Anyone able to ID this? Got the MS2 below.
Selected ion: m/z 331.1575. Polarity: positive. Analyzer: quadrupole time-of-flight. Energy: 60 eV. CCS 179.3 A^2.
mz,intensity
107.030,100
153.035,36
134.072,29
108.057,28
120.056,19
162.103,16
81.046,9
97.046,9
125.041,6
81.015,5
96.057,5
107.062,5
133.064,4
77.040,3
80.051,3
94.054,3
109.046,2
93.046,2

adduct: [M+H]+
neutral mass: 330.1492
precursor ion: C17H20FN4O2+
fragments: 153.035 C8H6FO2+, 125.041 C7H6FO+, 107.030 C7H4F+, 97.046 C6H6F+
diagnostic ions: 109.046 = fluorobenzyl
formula: C17H19FN4O2
rdbe: 10
groups: amide, alcohol, aniline nitrogen, benzene ring, piperidine, aryl fluoride
name: 3-fluoro-4-(hydroxymethyl)-N-[1-(pyridazin-3-yl)piperidin-3-yl]benzamide
smiles: O=C(NC1CCCN(c2cccnn2)C1)c1ccc(CO)c(F)c1
